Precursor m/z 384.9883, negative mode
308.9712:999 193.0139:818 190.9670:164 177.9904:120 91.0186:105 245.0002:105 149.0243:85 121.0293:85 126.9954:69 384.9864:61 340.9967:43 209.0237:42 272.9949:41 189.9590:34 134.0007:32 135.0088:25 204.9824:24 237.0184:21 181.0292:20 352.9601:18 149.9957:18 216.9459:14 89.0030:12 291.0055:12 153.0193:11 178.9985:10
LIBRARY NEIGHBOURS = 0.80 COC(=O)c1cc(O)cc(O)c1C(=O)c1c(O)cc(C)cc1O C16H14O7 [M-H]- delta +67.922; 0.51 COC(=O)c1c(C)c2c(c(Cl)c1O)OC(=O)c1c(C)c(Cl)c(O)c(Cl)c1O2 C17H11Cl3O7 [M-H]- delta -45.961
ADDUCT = [M-H]-
CANDIDATE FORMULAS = C15H6N4O7S (-0.4 ppm), C16H12Cl2O7 (-1.1 ppm), C10H7ClN8O5S (+1.8 ppm), C15H9ClF6OS (-2.9 ppm), C22H5F2O3P (+3.0 ppm); 111 CHNOPSFCl formulas within 5 ppm
FORMULA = C16H12Cl2O7
NEUTRAL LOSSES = CO2 (carbon dioxide) to 340.9967
CLASS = Benzophenones
GROUPS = carboxylic acid; ketone; phenol; methoxy; benzene ring; aryl chloride
SMILES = COc1c(Cl)c(C)c(Cl)c(O)c1C(=O)c1c(O)cc(O)cc1C(=O)O
NAME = 2-(3,5-dichloro-2-hydroxy-6-methoxy-4-methylbenzoyl)-3,5-dihydroxybenzoic acid
INSTRUMENT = Orbitrap ID-X
COLLISION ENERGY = merged NCE 20/30/60
